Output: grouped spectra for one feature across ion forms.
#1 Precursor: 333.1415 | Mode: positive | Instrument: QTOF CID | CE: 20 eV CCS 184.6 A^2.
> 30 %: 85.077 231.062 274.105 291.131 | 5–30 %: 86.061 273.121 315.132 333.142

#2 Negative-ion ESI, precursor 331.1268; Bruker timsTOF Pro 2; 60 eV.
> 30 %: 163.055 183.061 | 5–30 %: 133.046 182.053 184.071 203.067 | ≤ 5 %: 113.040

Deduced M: 332.1342 from 333.1415 as [M+H]+, 332.1341 from 331.1268 as [M-H]-.
{"formula": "C18H18F2N2O2", "fragments": "from the [M-H]- precursor, 203.067 C13H9F2-, 183.061 C13H8F-, 182.053 C13H7F-, 163.055 C13H7-", "smiles": "c1(-c2ccc(F)cc2C)ccc(C(=O)NCCNC(C)=O)cc1F"}
